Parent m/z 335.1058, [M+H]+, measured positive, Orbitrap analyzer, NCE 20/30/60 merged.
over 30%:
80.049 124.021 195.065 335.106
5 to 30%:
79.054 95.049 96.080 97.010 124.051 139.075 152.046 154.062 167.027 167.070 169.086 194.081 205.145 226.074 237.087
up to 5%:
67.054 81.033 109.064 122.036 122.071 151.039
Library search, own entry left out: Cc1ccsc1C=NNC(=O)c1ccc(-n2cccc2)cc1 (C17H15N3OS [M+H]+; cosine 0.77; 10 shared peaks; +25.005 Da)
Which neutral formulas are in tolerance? C16H18N2O4S (-0.6 ppm), C19H14F4O (+1.3 ppm), C17H11FN6O (+2.1 ppm), C11H13F3N6O3 (-4.8 ppm); 46 CHNOPSFCl formulas within 5 ppm
What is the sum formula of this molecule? C16H18N2O4S
Structure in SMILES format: COc1cc(C(=O)NN=Cc2ccsc2C)cc(OC)c1OC
